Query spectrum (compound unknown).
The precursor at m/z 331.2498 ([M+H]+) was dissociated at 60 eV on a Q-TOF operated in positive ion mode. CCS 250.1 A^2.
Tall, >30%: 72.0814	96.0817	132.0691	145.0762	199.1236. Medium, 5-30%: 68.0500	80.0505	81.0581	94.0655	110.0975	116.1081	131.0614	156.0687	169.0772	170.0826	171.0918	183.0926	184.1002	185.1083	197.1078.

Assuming [M+H]+, what neutral mass results? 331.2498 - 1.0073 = 330.2425 Da.
Note: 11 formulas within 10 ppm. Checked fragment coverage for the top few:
C19H30N4O +1.7 ppm, 94%
C16H31FN4O2 -1.8 ppm, 33%
C9H28F2N10O +2.9 ppm, 43%
C17H35N2O2P -3.3 ppm, 33%
C12H27FN10 +6.4 ppm, 68%
For C19H30N4O, m/z 116.1081 corresponds to C6H14NO+; C12H27FN10 offers no such fragment.
Going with C19H30N4O here - most fragments fit it, +1.7 ppm off, RDBE 7.
Identify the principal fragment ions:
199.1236 C13H15N2+, loss of C6H16N2O
145.0762 C9H9N2+, loss of C10H22N2O
132.0691 C8H8N2+, loss of C11H23N2O
131.0614 C8H7N2+, loss of C11H24N2O
116.1081 C6H14NO+, loss of C13H17N3
96.0817 C6H10N+, loss of C13H21N3O
72.0814 C4H10N+, loss of C15H21N3O
With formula C19H30N4O, the structure that explains the spectrum is CCN(C)CC(O)CN1CCC(Cc2nc3ccccc3[nH]2)CC1.
